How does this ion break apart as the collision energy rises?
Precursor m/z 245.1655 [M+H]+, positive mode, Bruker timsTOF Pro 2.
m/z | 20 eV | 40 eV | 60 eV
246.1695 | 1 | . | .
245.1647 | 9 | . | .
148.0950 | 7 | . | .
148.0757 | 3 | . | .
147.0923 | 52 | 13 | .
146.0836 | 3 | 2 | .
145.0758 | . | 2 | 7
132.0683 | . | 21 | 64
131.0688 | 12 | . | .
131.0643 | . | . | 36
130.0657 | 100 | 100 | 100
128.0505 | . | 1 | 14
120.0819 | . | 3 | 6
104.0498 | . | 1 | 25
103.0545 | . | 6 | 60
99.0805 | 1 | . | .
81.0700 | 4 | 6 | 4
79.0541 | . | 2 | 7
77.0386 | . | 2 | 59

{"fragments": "147.0923 C9H11N2+; 132.0683 C8H8N2+; 130.0657 C9H8N+; 128.0505 C9H6N+; 77.0386 C6H5+", "formula": "C15H20N2O", "smiles": "Cc1[nH]c2ccccc2c1NC(=O)CCC(C)C"}
